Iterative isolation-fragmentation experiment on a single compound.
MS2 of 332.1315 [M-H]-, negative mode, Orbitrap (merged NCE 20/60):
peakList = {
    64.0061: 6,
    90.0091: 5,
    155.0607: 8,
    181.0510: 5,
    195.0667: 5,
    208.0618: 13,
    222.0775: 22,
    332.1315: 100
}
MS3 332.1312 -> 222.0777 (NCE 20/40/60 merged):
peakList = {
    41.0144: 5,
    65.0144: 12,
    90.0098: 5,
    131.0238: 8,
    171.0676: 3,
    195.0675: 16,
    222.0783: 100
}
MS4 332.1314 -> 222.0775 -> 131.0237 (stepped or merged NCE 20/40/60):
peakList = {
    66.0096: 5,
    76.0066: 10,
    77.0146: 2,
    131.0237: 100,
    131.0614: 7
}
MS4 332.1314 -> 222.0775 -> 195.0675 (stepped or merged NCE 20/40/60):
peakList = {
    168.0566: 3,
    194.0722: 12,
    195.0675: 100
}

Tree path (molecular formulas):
C19H15FN5- -(C7H7F)-> C12H8N5- -(C7H7)-> C5HN5-
C19H15FN5- -(C7H7F)-> C12H8N5- -(CHN)-> C11H7N4-
Candidate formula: C19H16FN5. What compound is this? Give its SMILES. Cc1ccccc1-n1ncc2c(NCc3ccc(F)cc3)ncnc21.
